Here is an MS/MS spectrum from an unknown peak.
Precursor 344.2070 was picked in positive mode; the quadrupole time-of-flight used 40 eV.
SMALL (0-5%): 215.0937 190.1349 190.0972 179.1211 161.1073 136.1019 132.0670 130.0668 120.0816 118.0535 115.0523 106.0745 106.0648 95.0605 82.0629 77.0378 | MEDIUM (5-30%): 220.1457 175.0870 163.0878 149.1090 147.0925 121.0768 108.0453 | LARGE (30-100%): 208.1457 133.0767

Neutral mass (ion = [M+H]+): 344.2070 - 1.0073 = 343.1997 Da.
28 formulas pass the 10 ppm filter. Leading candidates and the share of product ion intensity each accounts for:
C18H25N5O2 -3.2 ppm, 96%
C15H26FN5O3 -6.5 ppm, 90%
C16H30N3O3P -8.0 ppm, 89%
The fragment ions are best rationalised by C18H25N5O2 (delta -3.2 ppm, RDBE 9).
Fragments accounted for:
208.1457 C11H18N3O+, loss of C7H8N2O
175.0870 C10H11N2O+, loss of C8H15N3O
163.0878 C9H11N2O+, loss of C9H15N3O
133.0767 C8H9N2+, loss of C10H17N3O2
121.0768 C7H9N2+, loss of C11H17N3O2
Proposed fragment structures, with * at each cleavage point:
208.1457 *C1CCC(=O)N(CC)C1c1cnn(C)c1
175.0870 *CCC(*)CNC(=O)c1[nH]ccc1C
163.0878 *CC(*)CNC(=O)c1[nH]ccc1C
Solution: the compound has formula C18H25N5O2 and SMILES CCN1C(=O)CCC(CNC(=O)c2[nH]ccc2C)C1c1cnn(C)c1.
